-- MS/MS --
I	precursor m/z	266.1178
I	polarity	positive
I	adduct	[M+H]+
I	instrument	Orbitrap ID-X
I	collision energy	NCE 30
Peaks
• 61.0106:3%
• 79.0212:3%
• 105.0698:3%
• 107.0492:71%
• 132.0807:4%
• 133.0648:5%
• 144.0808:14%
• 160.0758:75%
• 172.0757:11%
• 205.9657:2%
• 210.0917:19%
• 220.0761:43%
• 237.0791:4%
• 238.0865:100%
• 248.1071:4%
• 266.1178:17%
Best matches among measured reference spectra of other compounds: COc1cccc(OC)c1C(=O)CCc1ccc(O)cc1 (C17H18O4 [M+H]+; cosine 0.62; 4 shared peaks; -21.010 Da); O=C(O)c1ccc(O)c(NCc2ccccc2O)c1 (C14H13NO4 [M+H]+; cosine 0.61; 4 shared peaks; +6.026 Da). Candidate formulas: C17H15NO2 (+0.9 ppm), C9H16F5NO2 (+1.5 ppm), C7H13F2N7O2 (+2.4 ppm); 11 CHNOPSFCl formulas within 5 ppm. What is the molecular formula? C17H15NO2. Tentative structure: CCOc1ccccc1C=C1C(=O)Nc2ccccc21.
